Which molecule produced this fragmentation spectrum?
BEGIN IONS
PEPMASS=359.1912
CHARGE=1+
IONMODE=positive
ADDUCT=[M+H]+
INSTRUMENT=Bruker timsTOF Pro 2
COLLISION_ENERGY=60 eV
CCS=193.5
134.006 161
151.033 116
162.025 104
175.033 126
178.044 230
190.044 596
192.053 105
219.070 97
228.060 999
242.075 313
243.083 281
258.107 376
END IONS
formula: C19H26N4OS
smiles: CC(C)CC(=O)NC1CN(c2cc(-c3cccs3)ncn2)CC1(C)C
